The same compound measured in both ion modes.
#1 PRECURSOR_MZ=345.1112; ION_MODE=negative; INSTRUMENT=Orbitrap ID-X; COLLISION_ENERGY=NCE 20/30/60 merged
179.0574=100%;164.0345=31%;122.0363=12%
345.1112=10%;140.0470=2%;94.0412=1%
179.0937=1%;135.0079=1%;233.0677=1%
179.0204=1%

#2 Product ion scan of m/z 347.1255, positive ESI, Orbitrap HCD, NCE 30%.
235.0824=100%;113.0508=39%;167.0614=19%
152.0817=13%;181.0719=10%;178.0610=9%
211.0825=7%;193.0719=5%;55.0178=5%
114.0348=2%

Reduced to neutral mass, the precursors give 346.1185 from 345.1112 as [M-H]-; 346.1182 from 347.1255 as [M+H]+.
Question: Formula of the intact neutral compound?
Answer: C15H15FN6O3
Question: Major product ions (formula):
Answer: from the [M-H]- precursor, 179.0574 C7H7N4O2-
Question: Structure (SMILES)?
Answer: Cn1c(=O)c2c(ncn2CCC(=O)Nc2ccncc2F)n(C)c1=O
